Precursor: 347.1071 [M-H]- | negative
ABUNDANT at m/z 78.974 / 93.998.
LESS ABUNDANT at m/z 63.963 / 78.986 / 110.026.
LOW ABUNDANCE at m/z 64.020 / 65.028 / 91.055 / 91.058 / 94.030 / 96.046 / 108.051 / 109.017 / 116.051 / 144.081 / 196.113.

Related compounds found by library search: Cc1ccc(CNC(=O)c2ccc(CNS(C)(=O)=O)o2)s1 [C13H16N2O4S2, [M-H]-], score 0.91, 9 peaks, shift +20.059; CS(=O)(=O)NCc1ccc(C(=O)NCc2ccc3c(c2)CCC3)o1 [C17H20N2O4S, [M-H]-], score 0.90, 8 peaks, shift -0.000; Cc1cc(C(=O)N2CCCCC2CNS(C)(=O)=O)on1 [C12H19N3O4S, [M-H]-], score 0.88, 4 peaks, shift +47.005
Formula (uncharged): C17H20N2O4S
double_bond_equivalents: 9
Any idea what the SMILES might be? CS(=O)(=O)NCc1ccc(C(=O)NC2CCCc3ccccc32)o1
Instrument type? Bruker timsTOF Pro 2
Energy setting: 60 eV
Collision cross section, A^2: 184.1
